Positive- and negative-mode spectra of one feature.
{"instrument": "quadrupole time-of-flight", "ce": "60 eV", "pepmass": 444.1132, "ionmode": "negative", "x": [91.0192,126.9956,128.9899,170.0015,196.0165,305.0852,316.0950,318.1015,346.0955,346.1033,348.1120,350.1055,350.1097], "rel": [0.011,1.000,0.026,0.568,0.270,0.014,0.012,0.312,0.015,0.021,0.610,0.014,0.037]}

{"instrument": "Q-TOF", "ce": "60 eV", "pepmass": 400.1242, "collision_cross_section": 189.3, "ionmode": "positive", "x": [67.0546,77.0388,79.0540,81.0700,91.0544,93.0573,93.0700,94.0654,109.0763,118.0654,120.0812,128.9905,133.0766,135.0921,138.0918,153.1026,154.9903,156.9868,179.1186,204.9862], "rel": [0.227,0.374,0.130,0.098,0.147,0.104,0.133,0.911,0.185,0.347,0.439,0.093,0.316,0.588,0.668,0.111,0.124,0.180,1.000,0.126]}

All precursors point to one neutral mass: 399.1150 from 444.1132 as [M+HCOO]-; 399.1169 from 400.1242 as [M+H]+.
{"formula": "C18H20ClF2N3O3", "fragments": "from the [M+H]+ precursor, 138.0918 C8H12NO+; 135.0921 C8H11N2+; 120.0812 C8H10N+; 118.0654 C8H8N+; 77.0388 C6H5+", "smiles": "Cc1nc2c(n1CCO)CCC(NC(=O)c1cc(Cl)ccc1OC(F)F)C2"}
